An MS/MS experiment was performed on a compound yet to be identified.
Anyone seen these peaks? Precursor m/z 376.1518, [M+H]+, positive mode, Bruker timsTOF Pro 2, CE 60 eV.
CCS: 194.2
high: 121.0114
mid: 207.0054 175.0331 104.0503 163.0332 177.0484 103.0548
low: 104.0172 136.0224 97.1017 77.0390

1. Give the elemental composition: C19H25N3OS2
2. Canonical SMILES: CC(SCc1nnc(-c2ccccc2)s1)C(=O)NC1CCCCC1C
3. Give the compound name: N-(2-methylcyclohexyl)-2-{[(5-phenyl-1,3,4-thiadiazol-2-yl)methyl]sulfanyl}propanamide
